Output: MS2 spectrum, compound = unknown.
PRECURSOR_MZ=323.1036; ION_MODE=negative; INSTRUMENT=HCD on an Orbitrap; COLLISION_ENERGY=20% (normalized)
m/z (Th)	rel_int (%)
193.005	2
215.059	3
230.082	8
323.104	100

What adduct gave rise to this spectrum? [M-H]-
Monoisotopic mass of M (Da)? 324.1110
Determine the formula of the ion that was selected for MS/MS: C18H15N2O4-
Molecular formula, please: C18H16N2O4
Double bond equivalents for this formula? 12
Substructures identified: amide; methoxy; benzene ring; furan
Please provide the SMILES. COc1ccc(C2(C(=O)Nc3cc(-c4ccco4)no3)CC2)cc1
Substance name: N-[3-(FURAN-2-YL)-1,2-OXAZOL-5-YL]-1-(4-METHOXYPHENYL)CYCLOPROPANE-1-CARBOXAMIDE
